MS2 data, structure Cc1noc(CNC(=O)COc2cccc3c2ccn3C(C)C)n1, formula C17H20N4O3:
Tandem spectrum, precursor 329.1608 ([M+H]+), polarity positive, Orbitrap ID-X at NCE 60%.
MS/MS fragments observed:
(91.0539,11)
(104.0491,17) C7H6N+
(118.0648,100) C8H8N+
(132.0442,37) C8H6NO+
(133.0520,13)
(134.0598,24) C8H8NO+
(146.0598,34) C9H8NO+
(160.0756,34) C10H10NO+
(160.1120,12) C11H14N+
(174.0914,11) C11H12NO+
(176.1071,12) C11H14NO+
(186.1027,12)
